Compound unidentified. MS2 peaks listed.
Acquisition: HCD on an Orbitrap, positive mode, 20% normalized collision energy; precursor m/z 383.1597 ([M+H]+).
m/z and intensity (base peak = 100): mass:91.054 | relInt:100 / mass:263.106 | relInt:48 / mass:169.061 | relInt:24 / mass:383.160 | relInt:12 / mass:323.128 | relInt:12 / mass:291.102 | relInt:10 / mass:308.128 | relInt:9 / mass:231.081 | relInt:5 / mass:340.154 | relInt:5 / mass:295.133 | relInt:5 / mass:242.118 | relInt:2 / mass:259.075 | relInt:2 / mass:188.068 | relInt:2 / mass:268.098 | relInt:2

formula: C21H22N2O5
smiles: COC(=O)C1=C(C)NC(=O)NC1c1ccc(OCc2ccccc2)c(OC)c1
